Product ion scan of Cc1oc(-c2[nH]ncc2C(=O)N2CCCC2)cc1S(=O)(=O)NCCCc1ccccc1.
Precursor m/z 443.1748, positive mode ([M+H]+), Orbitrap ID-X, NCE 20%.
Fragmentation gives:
above 30% of base peak: 72.080 [C4H10N+]; 443.174 [C22H27N4O4S+]
5-30%: 372.101 [C18H18N3O4S+]
